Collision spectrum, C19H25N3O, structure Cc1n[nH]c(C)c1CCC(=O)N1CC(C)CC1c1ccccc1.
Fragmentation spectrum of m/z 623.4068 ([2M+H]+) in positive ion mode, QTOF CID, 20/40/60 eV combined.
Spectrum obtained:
# ABUNDANT (above 30% of base peak)
312.2073 [C19H26N3O+]
# LESS ABUNDANT (5-30%)
109.0771 [C6H9N2+]	145.1020 [C11H13+]	151.0874 [C8H11N2O+]	162.1286 [C11H16N+]
